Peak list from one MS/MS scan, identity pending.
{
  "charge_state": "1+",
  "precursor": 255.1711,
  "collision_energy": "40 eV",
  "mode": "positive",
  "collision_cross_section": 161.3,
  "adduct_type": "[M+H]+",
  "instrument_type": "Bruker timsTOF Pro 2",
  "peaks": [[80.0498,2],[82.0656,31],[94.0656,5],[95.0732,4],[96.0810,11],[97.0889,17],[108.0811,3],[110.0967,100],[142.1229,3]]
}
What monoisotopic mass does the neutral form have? 254.1630. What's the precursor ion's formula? C13H23N2O3+. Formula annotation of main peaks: 110.0967 C7H12N+, 97.0889 C6H11N+, 82.0656 C5H8N+. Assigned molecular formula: C13H22N2O3. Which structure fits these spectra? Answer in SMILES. COCc1cc(CN2CCCC(C)(OC)C2)no1. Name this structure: 3-methoxy-1-{[5-(methoxymethyl)-1,2-oxazol-3-yl]methyl}-3-methylpiperidine.
